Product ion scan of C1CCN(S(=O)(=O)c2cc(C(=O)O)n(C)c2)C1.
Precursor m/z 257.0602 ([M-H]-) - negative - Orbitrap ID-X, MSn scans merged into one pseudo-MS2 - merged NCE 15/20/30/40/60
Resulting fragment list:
63.962:32[O2S-] 64.019:3[C4H2N-] 64.970:11[HO2S-] 78.035:5[C5H4N-] 80.050:25[C5H6N-] 81.022:2[C4H3NO-] 94.030:5[C5H4NO-] 134.028:13[C4H8NO2S-] 141.996:24[C5H4NO2S-] 143.004:8[C5H5NO2S-] 144.012:99[C5H6NO2S-] 149.108:4 159.023:16[C5H7N2O2S-] 213.070:100[C9H13N2O2S-] 257.060:12[C10H13N2O4S-]
